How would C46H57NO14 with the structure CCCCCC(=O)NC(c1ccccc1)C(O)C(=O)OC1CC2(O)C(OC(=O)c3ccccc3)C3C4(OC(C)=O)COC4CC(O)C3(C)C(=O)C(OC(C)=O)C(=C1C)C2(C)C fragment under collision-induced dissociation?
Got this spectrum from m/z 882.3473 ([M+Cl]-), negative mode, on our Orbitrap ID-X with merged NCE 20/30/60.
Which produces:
(330.0695;0.19) (329.0656;0.39) (314.0425;0.11) (300.0219;0.12)
(299.0189;0.25) (278.1386;0.28)(C15H20NO4-) (271.0232;0.10) (121.0287;1.00)
